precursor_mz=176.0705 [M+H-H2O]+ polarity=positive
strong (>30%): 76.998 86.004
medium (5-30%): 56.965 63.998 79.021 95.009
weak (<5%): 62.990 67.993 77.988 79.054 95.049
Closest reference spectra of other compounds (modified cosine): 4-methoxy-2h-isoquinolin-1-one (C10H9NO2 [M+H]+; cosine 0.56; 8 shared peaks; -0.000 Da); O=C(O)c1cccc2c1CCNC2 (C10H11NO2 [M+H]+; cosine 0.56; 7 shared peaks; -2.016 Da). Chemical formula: C10H11NO3. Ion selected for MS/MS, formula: C10H10NO2+. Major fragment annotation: 95.049 C6H7O+. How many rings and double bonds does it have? 6. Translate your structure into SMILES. CC(=O)Nc1cc(C(=O)O)ccc1C. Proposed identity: 3-acetamido-4-methylbenzoic acid. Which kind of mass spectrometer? Orbitrap ID-X. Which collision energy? NCE 60.
